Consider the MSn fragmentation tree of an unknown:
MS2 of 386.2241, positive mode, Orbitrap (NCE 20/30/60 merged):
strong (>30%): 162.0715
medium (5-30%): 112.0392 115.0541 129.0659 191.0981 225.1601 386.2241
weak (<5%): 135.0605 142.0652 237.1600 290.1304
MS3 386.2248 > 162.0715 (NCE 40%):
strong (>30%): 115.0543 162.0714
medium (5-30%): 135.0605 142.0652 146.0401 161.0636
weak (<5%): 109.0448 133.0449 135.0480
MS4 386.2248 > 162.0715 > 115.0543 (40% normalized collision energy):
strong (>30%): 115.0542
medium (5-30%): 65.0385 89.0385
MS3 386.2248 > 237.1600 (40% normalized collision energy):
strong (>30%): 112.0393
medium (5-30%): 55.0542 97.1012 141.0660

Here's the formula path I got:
C22H29FN3O2+ -(C12H20N2O2)-> C10H9FN+ -(CH2FN)-> C9H7+
C22H29FN3O2+ -(C9H8FN)-> C13H21N2O2+
How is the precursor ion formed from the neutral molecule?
[M+H]+
What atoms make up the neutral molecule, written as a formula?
C22H28FN3O2
Connectivity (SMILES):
O=C(NC1CCCCCC1)C1CC(=O)N(CCc2c[nH]c3ccc(F)cc23)C1
